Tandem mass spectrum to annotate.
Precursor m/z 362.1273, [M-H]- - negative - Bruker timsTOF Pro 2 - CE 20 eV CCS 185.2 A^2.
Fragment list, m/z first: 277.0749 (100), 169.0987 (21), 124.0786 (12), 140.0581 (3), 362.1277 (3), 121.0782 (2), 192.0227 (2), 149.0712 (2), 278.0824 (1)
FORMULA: C18H22ClN3O3
SMILES: CCN(CC(=O)NC(C)C)C(=O)c1c(-c2ccccc2Cl)noc1C
